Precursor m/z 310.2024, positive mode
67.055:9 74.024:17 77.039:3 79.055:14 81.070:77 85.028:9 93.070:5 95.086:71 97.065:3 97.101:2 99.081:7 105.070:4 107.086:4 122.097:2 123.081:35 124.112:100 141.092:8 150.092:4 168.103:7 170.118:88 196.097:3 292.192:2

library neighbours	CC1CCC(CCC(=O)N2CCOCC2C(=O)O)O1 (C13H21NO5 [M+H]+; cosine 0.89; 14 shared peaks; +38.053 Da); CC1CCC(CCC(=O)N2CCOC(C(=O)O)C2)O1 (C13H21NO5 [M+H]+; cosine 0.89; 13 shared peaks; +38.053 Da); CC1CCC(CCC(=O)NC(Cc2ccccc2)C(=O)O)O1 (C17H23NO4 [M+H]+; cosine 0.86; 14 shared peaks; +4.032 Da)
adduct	[M+H]+
neutral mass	309.1940
formula	C17H27NO4
rdbe	5
smiles	CC1CCC(CCC(=O)N2C(C(=O)O)CC3CCCCC32)O1
instrument	Bruker timsTOF Pro 2
collision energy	40 eV
ccs	173.3
